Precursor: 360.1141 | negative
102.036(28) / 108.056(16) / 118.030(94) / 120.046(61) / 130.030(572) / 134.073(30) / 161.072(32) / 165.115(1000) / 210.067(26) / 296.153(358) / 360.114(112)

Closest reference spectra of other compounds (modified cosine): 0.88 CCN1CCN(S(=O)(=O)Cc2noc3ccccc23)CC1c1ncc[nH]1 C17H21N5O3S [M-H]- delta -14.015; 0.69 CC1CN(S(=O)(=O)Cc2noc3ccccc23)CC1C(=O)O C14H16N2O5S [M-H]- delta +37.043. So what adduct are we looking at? [M-H]-. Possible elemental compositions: C16H19N5O3S (+1.4 ppm), C13H20FN5O4S (-1.7 ppm), C18H17F2N3O3 (-6.7 ppm); 88 CHNOPSFCl formulas within 10 ppm. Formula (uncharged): C16H19N5O3S. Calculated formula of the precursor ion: C16H18N5O3S-. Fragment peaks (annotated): 165.115 C8H13N4-, 130.030 C8H4NO-, 120.046 C7H6NO-, 118.030 C7H4NO-. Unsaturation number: 10. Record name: 3-({[3-(1H-imidazol-2-yl)-4-methylpiperazin-1-yl]sulfonyl}methyl)-1,2-benzoxazole. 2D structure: CN1CCN(S(=O)(=O)Cc2noc3ccccc23)CC1c1ncc[nH]1. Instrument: Bruker timsTOF Pro 2. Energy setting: 20 eV. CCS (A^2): 175.8.
